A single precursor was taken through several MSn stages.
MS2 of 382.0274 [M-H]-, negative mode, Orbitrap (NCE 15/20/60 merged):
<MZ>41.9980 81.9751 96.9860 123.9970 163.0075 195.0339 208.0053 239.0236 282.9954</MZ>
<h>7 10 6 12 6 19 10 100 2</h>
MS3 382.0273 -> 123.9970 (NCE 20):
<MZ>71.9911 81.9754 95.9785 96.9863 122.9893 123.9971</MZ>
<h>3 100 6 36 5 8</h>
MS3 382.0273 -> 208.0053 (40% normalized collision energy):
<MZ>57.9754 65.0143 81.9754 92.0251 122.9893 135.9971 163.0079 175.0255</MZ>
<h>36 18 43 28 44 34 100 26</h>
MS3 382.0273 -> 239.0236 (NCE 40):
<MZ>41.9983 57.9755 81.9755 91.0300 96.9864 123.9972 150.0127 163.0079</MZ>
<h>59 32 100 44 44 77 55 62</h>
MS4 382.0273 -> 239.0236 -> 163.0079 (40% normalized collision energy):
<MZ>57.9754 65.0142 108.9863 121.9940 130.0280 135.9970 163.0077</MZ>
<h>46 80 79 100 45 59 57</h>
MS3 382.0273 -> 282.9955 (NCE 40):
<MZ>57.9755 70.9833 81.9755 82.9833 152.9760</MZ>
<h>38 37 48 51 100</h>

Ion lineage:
C13H12N5O5S2- -(C9H10N2O5S)-> C4H2N3S-
C13H12N5O5S2- -(C5H5NO2S)-> C8H7N4O3S- -(C2H4O3)-> C6H3N4S-
C13H12N5O5S2- -(C4H5NO2)-> C9H7N4O3S2-
1. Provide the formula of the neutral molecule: C13H13N5O5S2
2. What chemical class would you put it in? Beta lactams
3. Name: ceftizoxime
4. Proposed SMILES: CON=C(C(=O)NC1C(=O)N2C(C(=O)O)=CCSC12)c1csc(N)n1
